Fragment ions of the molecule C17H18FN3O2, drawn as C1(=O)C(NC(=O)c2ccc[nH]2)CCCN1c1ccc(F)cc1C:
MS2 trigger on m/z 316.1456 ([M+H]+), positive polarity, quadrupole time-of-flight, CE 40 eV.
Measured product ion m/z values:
S > 30 %: [178.1035 [C11H13FN+],205.1144 [C12H14FN2+]]
M 5–30 %: [70.0655 [C4H8N+],94.0291 [C5H4NO+],223.1249 [C12H16FN2O+]]
W ≤ 5 %: [188.0885 [C12H11FN+],206.0983 [C12H13FNO+],249.1030 [C13H14FN2O2+]]
Ion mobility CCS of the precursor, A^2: 173.3
